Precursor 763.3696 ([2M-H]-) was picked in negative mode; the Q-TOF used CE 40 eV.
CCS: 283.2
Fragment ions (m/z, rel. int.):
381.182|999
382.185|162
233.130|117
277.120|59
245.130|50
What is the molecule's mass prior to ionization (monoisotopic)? 382.1893. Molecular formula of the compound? C22H26N2O4. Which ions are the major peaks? 381.182 C22H25N2O4-; 277.120 C14H17N2O4-; 245.130 C14H17N2O2-; 233.130 C13H17N2O2-. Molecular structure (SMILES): O=C(O)CN(CCc1ccccc1)C(=O)c1ccc(CN2CCOCC2)cc1.
